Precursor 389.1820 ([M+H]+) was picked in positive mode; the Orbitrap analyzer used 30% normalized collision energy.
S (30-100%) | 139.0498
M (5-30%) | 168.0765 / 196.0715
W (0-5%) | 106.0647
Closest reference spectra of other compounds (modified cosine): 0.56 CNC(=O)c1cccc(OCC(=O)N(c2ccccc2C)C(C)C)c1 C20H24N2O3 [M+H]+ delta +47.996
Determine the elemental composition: C19H24N4O5
Composition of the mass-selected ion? C19H25N4O5+
Identify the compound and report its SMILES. CCCCOC(=O)c1ccc(NC(=O)CNC(=O)c2cn(C)nc2OC)cc1
